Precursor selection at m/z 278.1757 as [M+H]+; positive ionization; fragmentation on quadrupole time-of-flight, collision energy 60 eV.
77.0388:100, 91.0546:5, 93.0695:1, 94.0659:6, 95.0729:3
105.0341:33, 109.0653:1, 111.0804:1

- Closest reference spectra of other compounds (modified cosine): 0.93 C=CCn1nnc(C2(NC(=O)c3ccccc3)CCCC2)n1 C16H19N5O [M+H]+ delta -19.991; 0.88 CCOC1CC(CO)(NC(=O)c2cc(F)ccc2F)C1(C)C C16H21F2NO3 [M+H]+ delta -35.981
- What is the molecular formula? C16H23NO3
- Fragment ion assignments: 105.0341 C7H5O+; 95.0729 C6H9N+; 94.0659 C6H8N+; 91.0546 C7H7+; 77.0388 C6H5+
- Are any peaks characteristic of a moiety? 105.0341 = benzoyl, 77.0388 = phenyl
- Structure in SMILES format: CCOC1CC(CO)(NC(=O)c2ccccc2)C1(C)C
